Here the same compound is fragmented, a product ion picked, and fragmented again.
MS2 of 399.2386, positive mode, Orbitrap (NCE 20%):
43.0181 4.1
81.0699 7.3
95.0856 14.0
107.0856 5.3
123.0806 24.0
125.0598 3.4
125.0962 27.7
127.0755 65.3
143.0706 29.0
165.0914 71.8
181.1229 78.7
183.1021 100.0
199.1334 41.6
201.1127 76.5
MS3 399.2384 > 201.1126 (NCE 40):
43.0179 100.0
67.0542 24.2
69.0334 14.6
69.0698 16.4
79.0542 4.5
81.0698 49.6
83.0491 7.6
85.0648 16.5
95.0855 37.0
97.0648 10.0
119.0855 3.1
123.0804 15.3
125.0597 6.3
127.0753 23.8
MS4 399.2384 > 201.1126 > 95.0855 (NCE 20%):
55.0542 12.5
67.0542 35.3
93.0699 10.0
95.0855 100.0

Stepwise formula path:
C21H35O7+ -(C11H18O3)-> C10H17O4+ -(C3H6O4)-> C7H11+
{"adduct": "[M+H]+", "formula": "C21H34O7", "smiles": "C(CC)(CC1CCC(C(C)C(=O)O)O1)OC(=O)C(C)C1CCC(CC(C)=O)O1"}
